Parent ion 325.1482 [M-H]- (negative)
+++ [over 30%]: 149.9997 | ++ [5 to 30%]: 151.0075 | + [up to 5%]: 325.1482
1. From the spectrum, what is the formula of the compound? C18H22N4S
2. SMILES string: Cc1cc(C(C)(C)C)cc(C)c1CSc1ncnc2nc[nH]c12
3. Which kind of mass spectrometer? Orbitrap ID-X
4. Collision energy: NCE 45
